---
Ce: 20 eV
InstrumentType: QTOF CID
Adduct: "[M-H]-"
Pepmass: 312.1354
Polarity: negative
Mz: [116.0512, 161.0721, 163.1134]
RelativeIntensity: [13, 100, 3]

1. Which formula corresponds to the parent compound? C17H19N3O3
2. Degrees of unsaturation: 10
3. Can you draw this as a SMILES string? CC(=O)N1c2ccccc2CC1C(=O)NCCc1cc(C)no1
